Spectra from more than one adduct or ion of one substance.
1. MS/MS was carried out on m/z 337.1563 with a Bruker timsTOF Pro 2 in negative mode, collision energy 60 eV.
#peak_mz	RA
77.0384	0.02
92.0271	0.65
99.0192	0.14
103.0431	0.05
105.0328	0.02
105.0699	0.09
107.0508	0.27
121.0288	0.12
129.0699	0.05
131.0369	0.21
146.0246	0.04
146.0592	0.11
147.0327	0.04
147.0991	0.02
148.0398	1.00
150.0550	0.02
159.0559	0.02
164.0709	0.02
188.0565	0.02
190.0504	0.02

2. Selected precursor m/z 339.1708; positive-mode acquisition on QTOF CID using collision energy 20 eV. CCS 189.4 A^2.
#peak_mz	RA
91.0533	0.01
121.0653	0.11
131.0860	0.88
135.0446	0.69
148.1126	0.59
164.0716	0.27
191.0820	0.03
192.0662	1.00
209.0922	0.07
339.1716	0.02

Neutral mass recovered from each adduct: 338.1636 from 337.1563 as [M-H]-; 338.1635 from 339.1708 as [M+H]+.
1. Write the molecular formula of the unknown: C20H22N2O3
2. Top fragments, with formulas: from the [M-H]- precursor, 148.0398 C8H6NO2-, 131.0369 C8H5NO-, 107.0508 C7H7O-, 99.0192 C3H3N2O2-, 92.0271 C6H4O-
3. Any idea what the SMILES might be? COc1cccc(C(=O)NCC(=O)NC2(C)Cc3ccccc3C2)c1
4. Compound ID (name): 2-[(3-methoxyphenyl)formamido]-N-(2-methyl-2,3-dihydro-1H-inden-2-yl)acetamide
